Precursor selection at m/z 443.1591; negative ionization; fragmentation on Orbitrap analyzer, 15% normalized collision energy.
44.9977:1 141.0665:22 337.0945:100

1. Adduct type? [M+HCOO]-
2. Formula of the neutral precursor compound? C19H27ClN2O5
3. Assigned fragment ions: 337.0945 C16H18ClN2O4-; 141.0665 C6H9N2O2-
4. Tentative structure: COC(=O)CC(NC(=O)C(NC(=O)OC(C)C)C(C)C)c1ccc(Cl)cc1
5. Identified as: (S,S)-Valifenalate
